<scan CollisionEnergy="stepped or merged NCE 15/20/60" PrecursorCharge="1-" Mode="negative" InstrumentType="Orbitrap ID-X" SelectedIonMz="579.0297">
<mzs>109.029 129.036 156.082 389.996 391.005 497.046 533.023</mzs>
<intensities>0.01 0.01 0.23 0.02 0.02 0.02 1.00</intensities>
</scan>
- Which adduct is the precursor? [M+HCOO]-
- Assign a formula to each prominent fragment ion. 533.023 C25H17Cl3FN2O4-, 156.082 C11H10N-
- Identify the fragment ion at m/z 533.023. C25H17Cl3FN2O4-
- Which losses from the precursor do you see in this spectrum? CH2O2 (formic acid from the adduct) to 533.023
- Formula: C25H18Cl3FN2O4
- How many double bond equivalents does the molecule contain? 16
- SMILES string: Cc1cn(C(=O)c2c(-c3c(Cl)cc(Cl)cc3Cl)noc2C(C)(C)F)c2cccc(C=CC(=O)O)c12
- Name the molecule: Safusidenib
